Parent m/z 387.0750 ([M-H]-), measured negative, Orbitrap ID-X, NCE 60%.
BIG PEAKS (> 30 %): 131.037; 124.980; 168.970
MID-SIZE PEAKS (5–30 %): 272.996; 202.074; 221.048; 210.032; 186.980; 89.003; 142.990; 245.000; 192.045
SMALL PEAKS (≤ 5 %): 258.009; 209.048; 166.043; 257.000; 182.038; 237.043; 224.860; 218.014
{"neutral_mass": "388.0826", "precursor_ion": "C19H16ClN2O5-", "fragments": "221.048 C11H10ClN2O-; 202.074 C11H10N2O2-; 142.990 C6H4ClO2-; 124.980 C6H2ClO-; 89.003 C6HO-", "formula": "C19H17ClN2O5", "rdbe": "12", "class": "Benzenediols", "groups": "amide; phenol; methoxy; benzene ring; aryl chloride", "smiles": "CCNC(=O)c1noc(-c2cc(Cl)c(O)cc2O)c1-c1ccc(OC)cc1"}
